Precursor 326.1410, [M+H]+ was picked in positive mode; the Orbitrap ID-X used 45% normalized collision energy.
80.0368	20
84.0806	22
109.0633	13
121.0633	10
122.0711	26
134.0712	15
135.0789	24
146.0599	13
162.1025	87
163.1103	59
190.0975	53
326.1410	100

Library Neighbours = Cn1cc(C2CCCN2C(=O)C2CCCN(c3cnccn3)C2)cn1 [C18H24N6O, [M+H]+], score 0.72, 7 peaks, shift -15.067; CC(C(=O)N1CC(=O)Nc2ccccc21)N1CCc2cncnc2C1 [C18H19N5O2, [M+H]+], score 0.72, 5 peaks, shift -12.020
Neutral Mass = 325.1339
Formula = C17H16FN5O
Precursor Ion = C17H17FN5O+
Smiles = Fc1ccccc1-c1noc(-c2cncnc2N2CCCCC2)n1
